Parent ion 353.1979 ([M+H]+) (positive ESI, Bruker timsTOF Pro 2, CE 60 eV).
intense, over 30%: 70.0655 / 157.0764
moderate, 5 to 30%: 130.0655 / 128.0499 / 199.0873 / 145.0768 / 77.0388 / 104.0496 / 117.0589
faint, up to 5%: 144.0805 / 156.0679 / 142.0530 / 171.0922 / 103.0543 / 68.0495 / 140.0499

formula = C20H24N4O2
smiles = O=C(NC1CC1)C1CCCN1C(=O)CCc1cnn(-c2ccccc2)c1
